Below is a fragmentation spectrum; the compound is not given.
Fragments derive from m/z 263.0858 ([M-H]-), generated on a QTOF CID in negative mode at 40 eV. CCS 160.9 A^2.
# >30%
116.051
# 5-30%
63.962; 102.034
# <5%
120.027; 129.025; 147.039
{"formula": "C13H16N2O2S", "groups": "nitrile; sulfonamide; benzene ring", "smiles": "C1CCC(NS(=O)(=O)Cc2ccc(C#N)cc2)C1"}
